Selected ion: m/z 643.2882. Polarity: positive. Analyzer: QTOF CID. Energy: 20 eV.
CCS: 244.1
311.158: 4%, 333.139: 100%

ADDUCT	[2M+Na]+
FORMULA	C16H20F2N2O2
